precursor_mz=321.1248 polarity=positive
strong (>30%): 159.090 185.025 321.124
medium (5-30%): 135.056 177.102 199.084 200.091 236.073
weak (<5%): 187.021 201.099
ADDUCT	[M+Na]+
FORMULA	C14H22N2O3S
SMILES	C(C(=O)n1ccccc1=NC(C)C)S(=O)(=O)CC(C)C
INSTRUMENT	Bruker timsTOF Pro 2
COLLISION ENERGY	20 eV
CCS	177.1
